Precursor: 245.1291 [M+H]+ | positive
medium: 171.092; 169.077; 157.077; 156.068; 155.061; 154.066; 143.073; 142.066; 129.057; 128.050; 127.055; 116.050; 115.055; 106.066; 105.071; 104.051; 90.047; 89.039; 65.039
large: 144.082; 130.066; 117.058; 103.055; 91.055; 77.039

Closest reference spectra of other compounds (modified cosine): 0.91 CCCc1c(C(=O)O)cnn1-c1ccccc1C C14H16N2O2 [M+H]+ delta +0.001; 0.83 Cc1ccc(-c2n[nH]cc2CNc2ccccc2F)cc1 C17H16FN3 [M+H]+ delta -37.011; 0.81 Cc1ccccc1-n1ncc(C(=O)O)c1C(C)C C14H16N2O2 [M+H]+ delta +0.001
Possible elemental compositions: C9H19F3N2S (-1.1 ppm), C14H16N2O2 (+2.6 ppm), C13H21ClO2 (-4.9 ppm); 12 CHNOPSFCl formulas within 10 ppm
Molecular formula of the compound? C14H16N2O2
Double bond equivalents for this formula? 8
Connectivity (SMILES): n1cc(C(=O)O)c(CCC)n1-c1ccc(C)cc1
Instrument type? Bruker timsTOF Pro 2
Energy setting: 60 eV
Collision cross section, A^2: 155.8
